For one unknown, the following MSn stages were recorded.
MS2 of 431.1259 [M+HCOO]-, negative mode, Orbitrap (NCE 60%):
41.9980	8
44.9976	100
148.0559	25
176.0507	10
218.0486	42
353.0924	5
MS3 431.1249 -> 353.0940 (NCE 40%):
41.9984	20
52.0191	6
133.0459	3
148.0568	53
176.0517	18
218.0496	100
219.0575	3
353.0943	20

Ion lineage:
C21H20FN2O7- -(C2H6O3)-> C19H14FN2O4-
Q: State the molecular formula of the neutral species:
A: C20H19FN2O5
Q: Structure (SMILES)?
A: C1CN(C(=O)OC)C(C(=O)NCc2ccc3c(c2)OCO3)c2cc(F)ccc21
